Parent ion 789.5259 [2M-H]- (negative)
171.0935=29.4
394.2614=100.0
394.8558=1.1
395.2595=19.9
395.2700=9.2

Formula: C23H33N5O
Can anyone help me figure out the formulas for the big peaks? 394.2614 C23H32N5O-, 171.0935 C11H11N2-
Title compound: 3-(3,4-dimethylphenyl)-N-{1'-methyl-[1,4'-bipiperidin]-4-yl}-1H-pyrazole-5-carboxamide
Structure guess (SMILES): Cc1ccc(-c2cc(C(=O)NC3CCN(C4CCN(C)CC4)CC3)[nH]n2)cc1C
Instrument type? Bruker timsTOF Pro 2
Collision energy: 60 eV
CCS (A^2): 285.0
